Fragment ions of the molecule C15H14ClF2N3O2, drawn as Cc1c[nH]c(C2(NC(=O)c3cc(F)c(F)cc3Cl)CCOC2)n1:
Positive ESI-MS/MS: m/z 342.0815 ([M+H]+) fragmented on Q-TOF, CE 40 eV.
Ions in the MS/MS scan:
strong (>30%): 123.0562 123.0924 151.0876
medium (5-30%): 95.0610 109.0769 121.0769 122.0844 [C7H10N2+] 133.0773 174.9764 [C7H2ClF2O+]
weak (<5%): 83.0610 [C4H7N2+] 192.0032 [C7H5ClF2NO+]
CCS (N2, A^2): 173.9
